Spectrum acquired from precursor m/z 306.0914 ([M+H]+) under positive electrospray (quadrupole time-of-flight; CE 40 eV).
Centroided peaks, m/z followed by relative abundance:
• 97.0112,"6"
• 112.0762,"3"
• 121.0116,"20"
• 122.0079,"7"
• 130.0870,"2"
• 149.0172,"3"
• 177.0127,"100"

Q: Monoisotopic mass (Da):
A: 305.0834
Q: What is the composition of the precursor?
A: C14H16N3O3S+
Q: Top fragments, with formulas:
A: 177.0127 C8H5N2OS+; 149.0172 C7H5N2S+; 112.0762 C6H10NO+
Q: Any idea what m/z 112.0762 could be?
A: C6H10NO+
Q: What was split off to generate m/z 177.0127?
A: C6H11NO2
Q: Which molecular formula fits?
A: C14H15N3O3S
Q: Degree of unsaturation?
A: 9
Q: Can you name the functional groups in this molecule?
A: carboxylic acid; amide; piperidine; thiophene; pyrazole
Q: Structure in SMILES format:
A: O=C(O)C1CCN(C(=O)c2cc(-c3cccs3)[nH]n2)CC1
